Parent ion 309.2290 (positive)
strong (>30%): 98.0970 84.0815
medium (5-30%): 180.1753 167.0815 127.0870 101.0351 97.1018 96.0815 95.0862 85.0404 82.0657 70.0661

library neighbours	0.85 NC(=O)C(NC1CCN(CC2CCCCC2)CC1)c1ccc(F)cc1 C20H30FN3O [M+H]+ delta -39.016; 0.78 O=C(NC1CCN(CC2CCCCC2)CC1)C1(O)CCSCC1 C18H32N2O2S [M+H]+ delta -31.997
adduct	[M+H]+
formula	C16H28N4O2
precursor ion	C16H29N4O2+
fragments	98.0970 C6H12N+; 85.0404 C3H5N2O+; 84.0815 C5H10N+
diagnostic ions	84.0815 = tetrahydropyridinium (piperidine type)
smiles	O=C1NCC(C(=O)NC2CCN(CC3CCCCC3)CC2)N1
instrument	Bruker timsTOF Pro 2
collision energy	60 eV
ccs	182.1
